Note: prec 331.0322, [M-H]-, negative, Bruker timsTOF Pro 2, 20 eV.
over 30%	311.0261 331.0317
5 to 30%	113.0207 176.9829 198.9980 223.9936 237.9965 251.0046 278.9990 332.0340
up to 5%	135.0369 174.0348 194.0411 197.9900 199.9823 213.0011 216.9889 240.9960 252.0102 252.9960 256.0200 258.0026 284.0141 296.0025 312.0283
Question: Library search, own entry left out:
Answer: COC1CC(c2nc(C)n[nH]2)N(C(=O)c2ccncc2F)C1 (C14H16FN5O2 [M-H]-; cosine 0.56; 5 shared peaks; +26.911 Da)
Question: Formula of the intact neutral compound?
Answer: C11H10F2N4O4S
Question: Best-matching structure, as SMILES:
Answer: COC(=O)Cn1cnc(NS(=O)(=O)c2ccc(F)cc2F)n1
